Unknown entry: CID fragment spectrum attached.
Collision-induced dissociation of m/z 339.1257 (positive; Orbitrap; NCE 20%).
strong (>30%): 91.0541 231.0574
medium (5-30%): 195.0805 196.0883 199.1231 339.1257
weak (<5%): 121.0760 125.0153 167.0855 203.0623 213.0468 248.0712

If [M+H]+ is correct, the neutral compound is 339.1257 - 1.0073 = 338.1184 Da.
Accurate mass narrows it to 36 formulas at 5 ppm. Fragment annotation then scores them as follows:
C19H19N2O2P 0.0 ppm, 100%
C20H19ClN2O -0.5 ppm, 100%
C12H21Cl2FN6 -1.3 ppm, 100%
Coverage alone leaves C20H19ClN2O and C19H19N2O2P tied. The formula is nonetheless C20H19ClN2O (-0.5 ppm, RDBE 12).
Given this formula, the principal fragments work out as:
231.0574 C14H12ClO+, loss of C6H8N2
199.1231 C13H15N2+, loss of C7H5ClO
195.0805 C14H11O+, loss of C6H9ClN2
91.0541 C7H7+, loss of C13H13ClN2O; benzyl/tropylium
Interpreted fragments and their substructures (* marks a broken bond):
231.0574 *Cc1cc(Cl)ccc1OCc1ccccc1
199.1231 *c1ccc(*)c(CNCc2ccncc2)c1
195.0805 *Cc1cc(*)ccc1OCc1ccccc1
91.0541 *Cc1ccccc1
Match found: C20H19ClN2O / c1c(Cl)ccc(OCc2ccccc2)c1CNCc1ccncc1
